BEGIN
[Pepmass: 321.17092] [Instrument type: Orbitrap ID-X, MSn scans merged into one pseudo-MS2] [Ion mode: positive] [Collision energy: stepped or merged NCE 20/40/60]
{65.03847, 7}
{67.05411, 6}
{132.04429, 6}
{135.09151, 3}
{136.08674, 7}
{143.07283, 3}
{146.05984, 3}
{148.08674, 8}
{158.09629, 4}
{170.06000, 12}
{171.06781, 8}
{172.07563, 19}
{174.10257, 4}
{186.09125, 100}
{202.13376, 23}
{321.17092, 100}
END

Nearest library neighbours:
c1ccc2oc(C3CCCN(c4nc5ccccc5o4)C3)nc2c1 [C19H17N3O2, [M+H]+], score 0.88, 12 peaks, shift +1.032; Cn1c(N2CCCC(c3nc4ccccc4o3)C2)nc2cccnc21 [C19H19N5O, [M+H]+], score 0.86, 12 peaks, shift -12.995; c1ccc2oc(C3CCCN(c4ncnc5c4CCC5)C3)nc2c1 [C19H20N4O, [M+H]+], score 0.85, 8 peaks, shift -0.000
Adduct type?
[M+H]+
Neutral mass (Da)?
320.1637
Formulas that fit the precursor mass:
C19H20N4O (-0.2 ppm), C9H18F2N10O (+1.0 ppm), C12H17FN10 (+4.6 ppm), C8H23ClF2N8O (-4.7 ppm); 15 CHNOPSFCl formulas within 5 ppm
Anyone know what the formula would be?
C19H20N4O
Resolved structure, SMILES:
c1ccc2oc(C3CCCN(c4ccnc(C5CC5)n4)C3)nc2c1
